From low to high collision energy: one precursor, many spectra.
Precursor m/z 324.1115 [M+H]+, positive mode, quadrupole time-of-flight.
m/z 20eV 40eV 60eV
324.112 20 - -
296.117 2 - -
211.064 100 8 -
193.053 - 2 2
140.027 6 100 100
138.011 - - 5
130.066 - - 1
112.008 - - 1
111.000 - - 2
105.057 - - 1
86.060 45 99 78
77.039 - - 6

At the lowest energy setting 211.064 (C10H12ClN2O+) is the base peak; at the highest, 140.027 (C7H7ClN+) is.
- Identify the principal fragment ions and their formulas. 211.064 C10H12ClN2O+, 140.027 C7H7ClN+, 86.060 C4H8NO+
- What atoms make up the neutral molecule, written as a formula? C15H18ClN3O3
- What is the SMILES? O=C(NC1CCN(c2ccccc2Cl)C1=O)C1COCCN1
